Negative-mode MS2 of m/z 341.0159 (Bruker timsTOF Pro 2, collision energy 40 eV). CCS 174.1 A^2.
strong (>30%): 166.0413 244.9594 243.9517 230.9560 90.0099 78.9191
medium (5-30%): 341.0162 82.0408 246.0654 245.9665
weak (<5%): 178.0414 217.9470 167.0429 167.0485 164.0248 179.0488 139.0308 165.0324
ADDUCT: [M-H]-
NEUTRAL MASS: 342.0229
PRECURSOR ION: C14H10BrN6-
FRAGMENTS: 246.0654 C13H6N6-; 244.9594 C10H4BrN3-; 243.9517 C10H3BrN3-; 230.9560 C10H4BrN2-; 178.0414 C11H4N3-; 166.0413 C10H4N3-; 82.0408 C3H4N3-; 78.9191 Br-
DIAGNOSTIC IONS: 78.9191 = bromide
FORMULA: C14H11BrN6
RDBE: 12
GROUPS: aniline nitrogen; nitrile; benzene ring; pyridine; aryl bromide
SMILES: Cn1cnc(CNc2c(C#N)cnc3c(Br)cccc23)n1
